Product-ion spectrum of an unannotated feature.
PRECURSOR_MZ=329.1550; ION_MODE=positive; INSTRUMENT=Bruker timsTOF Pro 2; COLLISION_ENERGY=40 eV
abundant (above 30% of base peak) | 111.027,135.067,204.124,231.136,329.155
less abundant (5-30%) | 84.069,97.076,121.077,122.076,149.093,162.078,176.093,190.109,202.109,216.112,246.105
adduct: [M+H]+
precursor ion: C16H21N6S+
fragments: 231.136 C11H15N6+, 204.124 C10H14N5+, 176.093 C8H10N5+, 135.067 C6H7N4+, 111.027 C6H7S+
formula: C16H20N6S
rdbe: 10
smiles: Cc1nnc2ccc(N3CCN(CCc4cccs4)CC3)nn12
